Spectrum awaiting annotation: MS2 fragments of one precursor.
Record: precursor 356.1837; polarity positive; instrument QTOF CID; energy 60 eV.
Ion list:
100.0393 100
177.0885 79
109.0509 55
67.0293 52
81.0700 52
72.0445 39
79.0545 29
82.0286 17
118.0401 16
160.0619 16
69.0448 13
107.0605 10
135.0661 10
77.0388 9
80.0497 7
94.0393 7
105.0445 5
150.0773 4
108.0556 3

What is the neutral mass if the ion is [M+H]+? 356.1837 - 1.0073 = 355.1764 Da.
46 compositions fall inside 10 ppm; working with C17H21N7O2 (+2.1 ppm; RDBE 11).
Fragment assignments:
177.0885 C7H9N6+, loss of C10H13NO2
118.0401 C6H4N3+, loss of C11H18N4O2
109.0509 C4H5N4+, loss of C13H17N3O2
100.0393 C4H6NO2+, loss of C13H16N6
82.0286 C4H4NO+, loss of C13H18N6O
81.0700 C6H9+, loss of C11H13N7O2
79.0545 C6H7+, loss of C11H15N7O2
72.0445 C3H6NO+, loss of C14H16N6O
67.0293 C3H3N2+, loss of C14H19N5O2
Structural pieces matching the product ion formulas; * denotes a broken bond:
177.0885 *Nc1cc(-n2cccn2)nc(N)n1
109.0509 *Nc1cc(*)nc(N)n1
100.0393 *N1C(=O)CCC1=O
81.0700 *C1CCC(*)CC1
Taken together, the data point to 1-(4-{[2-amino-6-(1H-pyrazol-1-yl)pyrimidin-4-yl]amino}cyclohexyl)pyrrolidine-2,5-dione (C17H21N7O2; Nc1nc(NC2CCC(N3C(=O)CCC3=O)CC2)cc(-n2cccn2)n1).
